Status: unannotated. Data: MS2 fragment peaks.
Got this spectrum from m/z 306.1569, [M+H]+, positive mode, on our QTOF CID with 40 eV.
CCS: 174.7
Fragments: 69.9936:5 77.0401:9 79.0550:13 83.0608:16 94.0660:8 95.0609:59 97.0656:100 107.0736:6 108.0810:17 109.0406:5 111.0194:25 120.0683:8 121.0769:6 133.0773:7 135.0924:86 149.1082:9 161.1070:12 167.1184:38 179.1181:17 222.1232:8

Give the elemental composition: C14H19N5O3
In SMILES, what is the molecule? Cc1nonc1C(=O)NCC1CCCOC1c1cnn(C)c1
